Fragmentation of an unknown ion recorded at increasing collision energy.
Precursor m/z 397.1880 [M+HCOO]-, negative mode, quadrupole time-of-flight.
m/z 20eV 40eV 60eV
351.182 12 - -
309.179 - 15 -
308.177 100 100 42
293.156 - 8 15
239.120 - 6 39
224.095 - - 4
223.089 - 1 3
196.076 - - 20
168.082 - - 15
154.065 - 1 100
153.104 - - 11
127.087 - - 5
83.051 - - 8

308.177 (C19H22N3O-) is most intense at low collision energy but is overtaken by 154.065 (C11H8N-) at high collision energy.
- Give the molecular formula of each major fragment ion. 351.182 C20H23N4O2-, 308.177 C19H22N3O-, 239.120 C15H15N2O-, 196.076 C13H10NO-, 168.082 C12H10N-, 154.065 C11H8N-, 153.104 C8H13N2O-
- Give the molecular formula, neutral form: C20H24N4O2
- Any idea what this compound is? N3-{1-[4-(pyridin-3-yl)phenyl]ethyl}piperidine-1,3-dicarboxamide
- What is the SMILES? c1(-c2cccnc2)ccc(C(C)NC(=O)C2CCCN(C(N)=O)C2)cc1
